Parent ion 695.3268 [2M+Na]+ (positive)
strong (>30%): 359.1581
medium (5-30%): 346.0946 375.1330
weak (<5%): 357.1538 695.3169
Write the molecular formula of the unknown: C17H24N2O5
Identify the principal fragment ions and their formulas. 359.1581 C17H24N2NaO5+
Unsaturation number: 7
MS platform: Bruker timsTOF Pro 2
Which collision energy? 20 eV
Collision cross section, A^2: 240.6
